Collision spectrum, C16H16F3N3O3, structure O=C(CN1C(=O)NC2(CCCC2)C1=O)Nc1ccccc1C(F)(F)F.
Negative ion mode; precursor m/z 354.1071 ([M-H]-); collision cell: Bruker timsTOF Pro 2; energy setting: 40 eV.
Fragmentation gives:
tall | 153.067 [C7H9N2O2-],160.038 [C7H5F3N-],167.083 [C8H11N2O2-]
medium | 140.032 [C7H4F2N-],150.057,215.044 [C9H6F3N2O-],217.060 [C9H8F3N2O-]
short | 83.025 [C3H3N2O-],238.098 [C14H12N3O-],354.104 [C16H15F3N3O3-]
CCS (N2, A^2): 177.5
